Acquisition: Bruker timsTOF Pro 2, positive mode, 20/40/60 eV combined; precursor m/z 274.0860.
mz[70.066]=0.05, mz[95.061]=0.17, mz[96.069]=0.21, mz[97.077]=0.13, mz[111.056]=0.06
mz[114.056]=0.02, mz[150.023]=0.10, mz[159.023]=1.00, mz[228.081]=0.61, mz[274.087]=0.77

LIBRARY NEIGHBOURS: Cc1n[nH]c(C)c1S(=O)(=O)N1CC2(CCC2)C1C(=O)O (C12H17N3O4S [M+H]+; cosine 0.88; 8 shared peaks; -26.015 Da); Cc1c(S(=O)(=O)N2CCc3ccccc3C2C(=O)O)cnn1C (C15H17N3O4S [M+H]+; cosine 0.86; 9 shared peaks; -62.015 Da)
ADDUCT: [M+H]+
CANDIDATE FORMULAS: C10H15N3O4S (+1.5 ppm), C7H16FN3O5S (-2.7 ppm), C11H11N7S (-3.4 ppm); 36 CHNOPSFCl formulas within 10 ppm
FORMULA: C10H15N3O4S
FRAGMENTS: 228.081 C9H14N3O2S+, 159.023 C5H7N2O2S+, 97.077 C5H9N2+, 96.069 C5H8N2+, 95.061 C5H7N2+
SMILES: Cc1c(S(=O)(=O)N2CCCC2C(=O)O)cnn1C
NAME: 1-[(1,5-dimethyl-1H-pyrazol-4-yl)sulfonyl]pyrrolidine-2-carboxylic acid
